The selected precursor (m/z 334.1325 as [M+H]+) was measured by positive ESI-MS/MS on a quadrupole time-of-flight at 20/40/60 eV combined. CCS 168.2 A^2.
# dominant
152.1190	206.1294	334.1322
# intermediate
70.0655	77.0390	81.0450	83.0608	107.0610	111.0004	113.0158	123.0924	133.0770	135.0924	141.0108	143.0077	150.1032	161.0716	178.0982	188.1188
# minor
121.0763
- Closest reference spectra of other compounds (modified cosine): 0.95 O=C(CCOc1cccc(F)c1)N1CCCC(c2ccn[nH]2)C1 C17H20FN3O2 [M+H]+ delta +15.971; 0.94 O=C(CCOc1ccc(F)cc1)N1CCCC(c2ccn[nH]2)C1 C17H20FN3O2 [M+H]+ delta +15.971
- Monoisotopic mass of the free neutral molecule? 333.1244
- Possible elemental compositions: C17H20ClN3O2 (+2.5 ppm), C16H20N3O3P (+3.0 ppm), C12H26ClFNO4P (-5.9 ppm), C14H20FNO7 (+8.5 ppm), C11H25Cl2N3O4 (+9.0 ppm); 59 CHNOPSFCl formulas within 10 ppm
- What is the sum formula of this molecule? C17H20ClN3O2
- Annotate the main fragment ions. 206.1294 C11H16N3O+, 152.1190 C8H14N3+, 81.0450 C4H5N2+
- Key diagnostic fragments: 77.0390 = phenyl
- Name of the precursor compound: 3-(2-chlorophenoxy)-1-[3-(1H-pyrazol-5-yl)piperidin-1-yl]propan-1-one
- SMILES: O=C(CCOc1ccccc1Cl)N1CCCC(c2ccn[nH]2)C1
